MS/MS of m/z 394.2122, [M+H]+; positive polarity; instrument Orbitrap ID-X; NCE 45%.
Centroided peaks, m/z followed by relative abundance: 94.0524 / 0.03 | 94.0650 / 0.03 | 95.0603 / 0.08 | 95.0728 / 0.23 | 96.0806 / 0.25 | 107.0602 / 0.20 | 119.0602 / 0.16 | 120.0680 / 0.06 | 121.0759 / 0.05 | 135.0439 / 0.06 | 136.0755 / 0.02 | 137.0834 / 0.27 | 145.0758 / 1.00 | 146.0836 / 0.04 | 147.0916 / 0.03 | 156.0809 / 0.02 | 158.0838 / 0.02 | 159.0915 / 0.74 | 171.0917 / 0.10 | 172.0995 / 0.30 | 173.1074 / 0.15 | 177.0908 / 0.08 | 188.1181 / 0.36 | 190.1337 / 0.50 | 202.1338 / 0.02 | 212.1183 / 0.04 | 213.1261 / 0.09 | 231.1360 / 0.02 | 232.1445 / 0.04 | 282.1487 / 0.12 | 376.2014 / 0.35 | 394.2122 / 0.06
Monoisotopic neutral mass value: 393.2052
Molecular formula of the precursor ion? C23H28N3O3+
Main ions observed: 376.2014 C23H26N3O2+, 190.1337 C11H16N3+, 188.1181 C11H14N3+, 159.0915 C10H11N2+, 145.0758 C9H9N2+
What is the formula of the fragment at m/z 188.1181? C11H14N3+
Identify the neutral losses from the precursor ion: H2O (water) to 376.2014
Provide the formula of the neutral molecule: C23H27N3O3
In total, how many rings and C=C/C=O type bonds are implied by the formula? 12
What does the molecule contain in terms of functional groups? amide, benzene ring, pyridine, pyrrolidine
What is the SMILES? CC1(C)Cc2cccc(OCC(=O)N3CCC4CN(c5ccccn5)CC43)c2O1
